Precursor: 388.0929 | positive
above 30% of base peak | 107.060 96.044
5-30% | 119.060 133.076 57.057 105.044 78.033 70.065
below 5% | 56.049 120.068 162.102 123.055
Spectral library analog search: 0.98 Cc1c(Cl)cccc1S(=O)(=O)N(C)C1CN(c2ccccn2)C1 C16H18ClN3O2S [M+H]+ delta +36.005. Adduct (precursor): [M+H]+. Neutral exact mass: 387.0864. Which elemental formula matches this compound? C16H16F3N3O3S. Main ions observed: 133.076 C8H9N2+; 119.060 C7H7N2+; 107.060 C6H7N2+; 105.044 C6H5N2+; 57.057 C3H7N+. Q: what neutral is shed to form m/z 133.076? C8H8F3NO3S. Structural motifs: sulfonamide; benzene ring; pyridine; trifluoromethyl. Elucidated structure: CN(C1CN(c2ccccn2)C1)S(=O)(=O)c1ccccc1OC(F)(F)F. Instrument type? Orbitrap ID-X. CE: NCE 60.
